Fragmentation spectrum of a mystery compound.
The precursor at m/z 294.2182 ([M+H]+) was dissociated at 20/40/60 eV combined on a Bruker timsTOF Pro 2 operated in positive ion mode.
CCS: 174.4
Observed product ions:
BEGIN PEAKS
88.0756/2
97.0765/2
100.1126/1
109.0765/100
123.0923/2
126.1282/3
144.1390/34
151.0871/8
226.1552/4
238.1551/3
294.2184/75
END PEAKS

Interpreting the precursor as [M+H]+ gives M = 294.2182 - 1.0073, i.e. 293.2109 Da.
The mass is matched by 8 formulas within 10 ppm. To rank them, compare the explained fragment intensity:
C16H27N3O2 +2.0 ppm, 100%
C9H24FN9O +7.3 ppm, 29%
C13H28FN3O3 -1.9 ppm, 25%
C14H32NO3P -3.6 ppm, 25%
C13H31N3O2S -9.5 ppm, 25%
C16H27N3O2 is favoured by the fragmentation data (+2.0 ppm; RDBE 5).
Top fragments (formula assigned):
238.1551 C12H20N3O2+, loss of C4H8
226.1552 C11H20N3O2+, loss of C5H8
151.0871 C8H11N2O+, loss of C8H17NO
144.1390 C8H18NO+, loss of C8H10N2O
109.0765 C6H9N2+, loss of C10H19NO2
Product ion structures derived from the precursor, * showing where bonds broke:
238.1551 *CN(CCCO*)C(=O)CCc1cnn(C)c1C
226.1552 *OCCCN(*)C(=O)CCc1cnn(C)c1C
151.0871 *C(=O)CCc1cnn(C)c1C
144.1390 *N1CCCOC(C(C)C)C1
Compound: 3-(1,5-dimethyl-1H-pyrazol-4-yl)-1-[2-(propan-2-yl)-1,4-oxazepan-4-yl]propan-1-one. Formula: C16H27N3O2. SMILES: Cc1c(CCC(=O)N2CCCOC(C(C)C)C2)cnn1C.
